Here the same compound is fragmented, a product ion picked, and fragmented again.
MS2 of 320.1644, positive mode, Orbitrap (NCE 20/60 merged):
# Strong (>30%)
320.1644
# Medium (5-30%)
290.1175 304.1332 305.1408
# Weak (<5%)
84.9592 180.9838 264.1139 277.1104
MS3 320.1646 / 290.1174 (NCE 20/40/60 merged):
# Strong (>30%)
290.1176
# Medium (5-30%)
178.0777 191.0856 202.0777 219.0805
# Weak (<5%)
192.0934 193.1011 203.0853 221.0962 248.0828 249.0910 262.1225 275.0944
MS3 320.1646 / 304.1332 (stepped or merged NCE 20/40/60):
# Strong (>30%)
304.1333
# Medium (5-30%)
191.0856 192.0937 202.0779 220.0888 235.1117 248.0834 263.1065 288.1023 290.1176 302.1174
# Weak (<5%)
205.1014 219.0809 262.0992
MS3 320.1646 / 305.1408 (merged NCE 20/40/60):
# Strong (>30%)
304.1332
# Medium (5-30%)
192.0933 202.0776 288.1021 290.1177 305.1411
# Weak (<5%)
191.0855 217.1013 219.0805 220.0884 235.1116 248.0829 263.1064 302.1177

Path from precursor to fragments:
C21H22NO2+, minus C2H6 gives C19H16NO2+
C21H22NO2+, minus CH4 gives C20H18NO2+
C21H22NO2+, minus CH3 gives C20H19NO2+
- Identify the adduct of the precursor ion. [M+H]+
- What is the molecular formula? C21H21NO2
- What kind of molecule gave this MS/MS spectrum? Benzenoids / Phenanthrenes and derivatives
- Give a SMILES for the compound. C1Cc2c(ccc3c4occ(C)c4c4nc(C)oc4c23)C(C)(C)C1
- Give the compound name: Neosalvianen
- Family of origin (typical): Lamiaceae
